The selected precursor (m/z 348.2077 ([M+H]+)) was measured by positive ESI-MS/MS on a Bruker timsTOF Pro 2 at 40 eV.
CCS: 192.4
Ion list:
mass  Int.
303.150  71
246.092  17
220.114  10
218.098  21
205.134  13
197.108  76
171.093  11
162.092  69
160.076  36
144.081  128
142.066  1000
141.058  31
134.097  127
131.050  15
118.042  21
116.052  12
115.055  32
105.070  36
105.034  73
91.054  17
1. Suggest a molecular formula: C22H25N3O
2. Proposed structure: c12ccc(CN(CC)Cc3ccc(C(=O)N(C)C)cc3)cc1cccn2
